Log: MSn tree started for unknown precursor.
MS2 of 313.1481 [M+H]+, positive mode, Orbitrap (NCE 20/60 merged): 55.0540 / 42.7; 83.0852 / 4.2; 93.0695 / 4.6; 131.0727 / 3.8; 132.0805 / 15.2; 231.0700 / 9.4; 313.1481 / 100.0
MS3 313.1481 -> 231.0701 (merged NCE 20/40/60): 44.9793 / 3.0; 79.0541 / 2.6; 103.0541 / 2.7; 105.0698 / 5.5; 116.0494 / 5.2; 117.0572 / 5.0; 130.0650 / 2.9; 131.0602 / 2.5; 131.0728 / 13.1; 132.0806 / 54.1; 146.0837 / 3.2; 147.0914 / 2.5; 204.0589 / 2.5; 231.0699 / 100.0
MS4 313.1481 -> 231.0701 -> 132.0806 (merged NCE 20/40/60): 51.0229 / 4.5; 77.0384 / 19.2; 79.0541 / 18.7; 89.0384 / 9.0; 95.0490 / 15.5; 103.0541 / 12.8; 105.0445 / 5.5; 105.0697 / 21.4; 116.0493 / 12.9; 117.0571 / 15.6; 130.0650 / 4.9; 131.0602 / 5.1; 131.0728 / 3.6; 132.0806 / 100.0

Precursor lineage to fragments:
C17H21N4S+ -(C6H10)-> C11H11N4S+
Q: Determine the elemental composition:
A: C17H20N4S
Q: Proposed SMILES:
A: Cc1cc(C)cc(-c2nnc3sc(C4CCCCC4)nn23)c1
